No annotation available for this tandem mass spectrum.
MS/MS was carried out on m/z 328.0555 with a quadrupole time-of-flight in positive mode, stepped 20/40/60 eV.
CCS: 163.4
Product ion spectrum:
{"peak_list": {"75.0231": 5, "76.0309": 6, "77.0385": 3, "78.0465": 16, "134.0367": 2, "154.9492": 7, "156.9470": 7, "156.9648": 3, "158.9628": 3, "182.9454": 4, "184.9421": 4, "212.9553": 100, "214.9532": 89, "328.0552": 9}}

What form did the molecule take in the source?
[M+H]+
Write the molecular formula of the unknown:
C14H18BrNO3
Q: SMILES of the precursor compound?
CC1CN(Cc2cc3c(cc2Br)OCO3)CC(C)O1
